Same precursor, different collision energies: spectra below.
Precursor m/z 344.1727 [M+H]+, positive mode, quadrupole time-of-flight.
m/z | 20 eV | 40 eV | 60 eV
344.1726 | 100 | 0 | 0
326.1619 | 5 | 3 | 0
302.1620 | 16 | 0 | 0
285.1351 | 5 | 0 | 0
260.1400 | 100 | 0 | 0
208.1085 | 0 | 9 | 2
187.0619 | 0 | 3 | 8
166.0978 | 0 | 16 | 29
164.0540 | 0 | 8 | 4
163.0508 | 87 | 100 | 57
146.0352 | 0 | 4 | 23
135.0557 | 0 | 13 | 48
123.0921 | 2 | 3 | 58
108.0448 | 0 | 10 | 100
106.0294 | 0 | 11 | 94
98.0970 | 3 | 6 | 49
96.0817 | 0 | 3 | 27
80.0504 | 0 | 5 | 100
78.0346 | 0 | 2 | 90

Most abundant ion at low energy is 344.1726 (C17H22N5O3+); at high energy it is 108.0448 (C6H6NO+).
FRAGMENTS	302.1620 C15H20N5O2+, 260.1400 C14H18N3O2+, 166.0978 C8H12N3O+, 163.0508 C8H7N2O2+, 146.0352 C7H4N3O+, 135.0557 C7H7N2O+, 123.0921 C7H11N2+, 108.0448 C6H6NO+
FORMULA	C17H21N5O3
SMILES	c1cc(C(=O)NC)ncc1C(=O)N1CCCCCC1c1noc(C)n1
